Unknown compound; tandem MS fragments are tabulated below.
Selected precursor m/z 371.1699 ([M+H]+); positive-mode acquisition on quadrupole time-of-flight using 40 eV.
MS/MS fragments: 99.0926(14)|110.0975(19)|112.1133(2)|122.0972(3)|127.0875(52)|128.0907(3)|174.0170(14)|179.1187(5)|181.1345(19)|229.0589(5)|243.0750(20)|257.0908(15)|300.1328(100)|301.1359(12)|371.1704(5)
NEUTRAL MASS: 370.1617
PRECURSOR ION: C17H22F3N4O2+
FRAGMENTS: 300.1328 C14H17F3N3O+; 243.0750 C11H10F3N2O+; 127.0875 C6H11N2O+
FORMULA: C17H21F3N4O2
RDBE: 8
GROUPS: amide, lactam, tertiary amine, pyridine, piperidine, trifluoromethyl
SMILES: CN1CCC(N2CCC(NC(=O)c3cncc(C(F)(F)F)c3)CC2)C1=O
